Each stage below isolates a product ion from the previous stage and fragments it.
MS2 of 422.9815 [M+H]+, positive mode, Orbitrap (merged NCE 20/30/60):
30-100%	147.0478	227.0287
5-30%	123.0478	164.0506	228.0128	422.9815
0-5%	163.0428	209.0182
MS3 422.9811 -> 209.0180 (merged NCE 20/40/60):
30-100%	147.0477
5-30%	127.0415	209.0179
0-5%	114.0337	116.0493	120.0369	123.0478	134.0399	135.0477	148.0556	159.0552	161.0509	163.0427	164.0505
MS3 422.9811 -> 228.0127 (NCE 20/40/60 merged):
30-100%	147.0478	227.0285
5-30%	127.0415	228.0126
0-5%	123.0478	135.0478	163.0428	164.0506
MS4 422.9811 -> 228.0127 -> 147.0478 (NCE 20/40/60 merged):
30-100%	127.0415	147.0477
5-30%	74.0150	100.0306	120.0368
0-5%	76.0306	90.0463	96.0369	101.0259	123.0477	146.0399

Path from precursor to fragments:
C17H13BrFN2O3S+ -(C8H7BrO2)-> C9H6FN2OS+
Question: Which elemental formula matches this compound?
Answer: C17H12BrFN2O3S
Question: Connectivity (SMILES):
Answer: O=C(Cc1ccc(Br)cc1)NS(=O)(=O)c1ccc(F)c2ncccc12
